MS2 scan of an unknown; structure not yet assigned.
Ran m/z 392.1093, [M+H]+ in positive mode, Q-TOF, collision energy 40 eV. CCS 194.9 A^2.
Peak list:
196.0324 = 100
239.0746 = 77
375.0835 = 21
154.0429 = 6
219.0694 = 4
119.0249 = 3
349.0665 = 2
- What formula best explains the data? C18H16ClF2N5O
- Proposed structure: c1c(C(=O)N2CCNC(c3ccccc3Cl)C2)ccc2nnc(C(F)F)n12
